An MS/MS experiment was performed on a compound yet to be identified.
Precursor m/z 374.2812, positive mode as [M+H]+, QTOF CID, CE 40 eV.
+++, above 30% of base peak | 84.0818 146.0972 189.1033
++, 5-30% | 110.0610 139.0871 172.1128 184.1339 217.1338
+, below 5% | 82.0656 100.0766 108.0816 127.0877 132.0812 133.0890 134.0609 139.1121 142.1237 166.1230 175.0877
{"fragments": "217.1338 C13H17N2O+; 189.1033 C11H13N2O+; 146.0972 C10H12N+; 110.0610 C6H8NO+; 84.0818 C5H10N+", "formula": "C22H35N3O2", "groups": "aniline nitrogen, urea, benzene ring, piperidine", "smiles": "CN(c1ccccc1)C1CCN(C(=O)NCC2CCOC2C(C)(C)C)CC1"}
